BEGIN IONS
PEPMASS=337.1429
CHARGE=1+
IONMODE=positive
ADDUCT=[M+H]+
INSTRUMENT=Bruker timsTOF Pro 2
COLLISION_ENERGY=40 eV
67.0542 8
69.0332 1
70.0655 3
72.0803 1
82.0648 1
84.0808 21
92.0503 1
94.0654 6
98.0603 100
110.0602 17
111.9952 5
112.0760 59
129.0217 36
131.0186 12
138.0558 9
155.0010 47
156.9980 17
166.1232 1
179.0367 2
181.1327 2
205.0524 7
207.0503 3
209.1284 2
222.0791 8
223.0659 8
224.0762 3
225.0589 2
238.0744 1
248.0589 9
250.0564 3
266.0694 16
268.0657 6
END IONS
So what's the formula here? C16H21ClN4O2
Marker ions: 84.0808 = tetrahydropyridinium (piperidine type)
Deduced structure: O=C(Nc1cc(Cl)ccn1)C1CCN(C(=O)N2CCCC2)CC1
Compound: N-(4-chloropyridin-2-yl)-1-(pyrrolidine-1-carbonyl)piperidine-4-carboxamide
